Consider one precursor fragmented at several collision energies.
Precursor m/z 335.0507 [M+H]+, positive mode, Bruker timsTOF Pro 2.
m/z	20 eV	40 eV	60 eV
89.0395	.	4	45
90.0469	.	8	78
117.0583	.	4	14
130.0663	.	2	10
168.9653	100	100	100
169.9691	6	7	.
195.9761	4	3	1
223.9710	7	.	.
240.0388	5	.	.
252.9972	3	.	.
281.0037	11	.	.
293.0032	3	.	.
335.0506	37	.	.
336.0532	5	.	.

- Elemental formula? C14H15BrN4O
- Output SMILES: O=C(c1c[nH]nn1)N(Cc1cccc(Br)c1)CC1CC1
- Best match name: N-[(3-bromophenyl)methyl]-N-(cyclopropylmethyl)-1H-1,2,3-triazole-4-carboxamide
